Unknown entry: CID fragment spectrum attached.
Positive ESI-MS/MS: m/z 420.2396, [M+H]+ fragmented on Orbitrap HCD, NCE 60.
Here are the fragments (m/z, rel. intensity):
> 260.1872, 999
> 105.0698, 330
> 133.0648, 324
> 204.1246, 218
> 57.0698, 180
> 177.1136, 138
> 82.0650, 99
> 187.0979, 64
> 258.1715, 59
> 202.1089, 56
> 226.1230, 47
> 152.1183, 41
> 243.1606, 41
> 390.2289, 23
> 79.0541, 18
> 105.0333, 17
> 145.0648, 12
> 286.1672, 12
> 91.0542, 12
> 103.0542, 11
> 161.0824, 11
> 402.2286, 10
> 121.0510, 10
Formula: C24H29N5O2
Smiles: CC(C)(C)c1ccc2nnc(C3CCN(C(=O)C4COc5ccccc5C4)CC3)n2n1
Name: 4-{6-tert-butyl-[1,2,4]triazolo[4,3-b]pyridazin-3-yl}-1-(3,4-dihydro-2H-1-benzopyran-3-carbonyl)piperidine
